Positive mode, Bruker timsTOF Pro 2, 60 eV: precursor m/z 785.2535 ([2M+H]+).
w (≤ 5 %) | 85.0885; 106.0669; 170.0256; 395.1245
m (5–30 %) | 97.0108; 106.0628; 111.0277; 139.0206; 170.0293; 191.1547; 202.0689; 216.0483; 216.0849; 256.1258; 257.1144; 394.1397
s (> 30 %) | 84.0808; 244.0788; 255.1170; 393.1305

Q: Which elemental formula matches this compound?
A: C19H24N2O3S2
Q: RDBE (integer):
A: 9
Q: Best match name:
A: N-[2-methyl-5-(piperidine-1-sulfonyl)phenyl]-3-(thiophen-3-yl)propanamide
Q: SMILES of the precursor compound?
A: Cc1ccc(S(=O)(=O)N2CCCCC2)cc1NC(=O)CCc1ccsc1
